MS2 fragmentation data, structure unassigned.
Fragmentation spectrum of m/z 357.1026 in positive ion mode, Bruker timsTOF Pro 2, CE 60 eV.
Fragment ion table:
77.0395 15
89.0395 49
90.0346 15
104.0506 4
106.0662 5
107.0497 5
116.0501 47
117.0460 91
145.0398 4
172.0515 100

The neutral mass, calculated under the [M+H]+ assumption, is 357.1026 - 1.0073 = 356.0953 Da.
Taking C17H16N4O3S from the 114 candidates at 10 ppm (+2.8 ppm error, RDBE 12).
Major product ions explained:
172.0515 C9H6N3O+, loss of C8H11NO2S
116.0501 C8H6N+, loss of C9H11N3O3S
106.0662 C7H8N+, loss of C10H9N3O3S
89.0395 C7H5+, loss of C10H12N4O3S
77.0395 C6H5+, loss of C11H12N4O3S; phenyl
Annotation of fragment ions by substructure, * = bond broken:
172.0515 *C(=O)c1cnn(-c2ccccc2)n1
106.0662 *Nc1cc(*)ccc1C
89.0395 *c1ccc(C)c(*)c1
77.0395 *c1ccccc1
Note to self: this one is Cc1ccc(S(C)(=O)=O)cc1NC(=O)c1cnn(-c2ccccc2)n1, C17H16N4O3S.
